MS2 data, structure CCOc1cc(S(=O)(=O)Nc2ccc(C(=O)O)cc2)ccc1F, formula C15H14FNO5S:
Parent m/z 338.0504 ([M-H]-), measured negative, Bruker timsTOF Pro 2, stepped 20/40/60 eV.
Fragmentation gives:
Dominant [>30%]: 265.0222 [C12H8FNO3S-], 338.0512 [C15H13FNO5S-] | Intermediate [5-30%]: 110.0176 [C6H3FO-], 126.0127, 161.0412, 200.0520, 201.0596, 245.0494, 309.0119 [C13H8FNO5S-] | Minor [<5%]: 111.0250 [C6H4FO-], 174.0494, 174.9869 [C6H4FO3S-]
Collision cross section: 176.9
